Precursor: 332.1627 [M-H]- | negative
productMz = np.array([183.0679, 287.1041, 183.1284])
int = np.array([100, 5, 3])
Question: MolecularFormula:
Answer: C18H19N7
Question: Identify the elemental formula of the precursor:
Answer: C18H18N7-
Question: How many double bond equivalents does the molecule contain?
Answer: 13
Question: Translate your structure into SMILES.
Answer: Cc1nnc2c3ccccc3c(NCc3cccnc3N(C)C)nn12
Question: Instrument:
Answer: Bruker timsTOF Pro 2
Question: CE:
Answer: stepped 20/40/60 eV
Question: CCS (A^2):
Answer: 194.0
